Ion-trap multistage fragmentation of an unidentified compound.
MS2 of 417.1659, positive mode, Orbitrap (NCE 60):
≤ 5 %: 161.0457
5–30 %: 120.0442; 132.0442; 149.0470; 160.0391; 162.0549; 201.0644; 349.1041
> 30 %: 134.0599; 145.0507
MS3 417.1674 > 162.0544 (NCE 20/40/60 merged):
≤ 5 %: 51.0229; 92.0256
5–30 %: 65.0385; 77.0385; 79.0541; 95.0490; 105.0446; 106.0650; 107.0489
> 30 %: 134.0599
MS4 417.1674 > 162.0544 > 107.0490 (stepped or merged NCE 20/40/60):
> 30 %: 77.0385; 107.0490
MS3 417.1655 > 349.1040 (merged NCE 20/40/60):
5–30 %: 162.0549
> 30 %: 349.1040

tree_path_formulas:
C22H21N6O3+ -(C13H13N5O)-> C9H8NO2+ -(C2HNO)-> C7H7O+
C22H21N6O3+ -(C5H8)-> C17H13N6O3+
- Which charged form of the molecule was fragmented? [M+H]+
- Neutral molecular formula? C22H20N6O3
- Structural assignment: o1nc(-c2ccc3c(c2)nnn3C2CCCC2)nc1CN1C(=O)COc2ccccc21
